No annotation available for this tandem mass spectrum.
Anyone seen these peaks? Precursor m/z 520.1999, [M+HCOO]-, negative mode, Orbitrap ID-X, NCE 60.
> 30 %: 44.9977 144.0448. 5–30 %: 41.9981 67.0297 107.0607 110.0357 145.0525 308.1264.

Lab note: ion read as [M+HCOO]-, so M = 520.1999 - 44.9982 = 475.2017 Da.
Mass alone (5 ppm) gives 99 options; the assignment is C26H26FN5O3, error -0.6 ppm, RDBE 16.
Observed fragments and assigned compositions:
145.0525 C7H5N4-, loss of C20H22FNO5
144.0448 C9H6NO-, loss of C18H21FN4O4
110.0357 C4H4N3O-, loss of C23H23FN2O4
67.0297 C3H3N2-, loss of C24H24FN3O5
41.9981 CNO-, loss of C26H27FN4O4; cyanate
Assign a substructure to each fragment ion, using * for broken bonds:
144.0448 *c1c[nH]c2ccc(OC)cc12
Result: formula C26H26FN5O3, SMILES c1c(C(=O)NCCc2c[nH]c3ccc(OC)cc23)nn2c1C(=O)N(Cc1ccc(F)cc1)CCC2
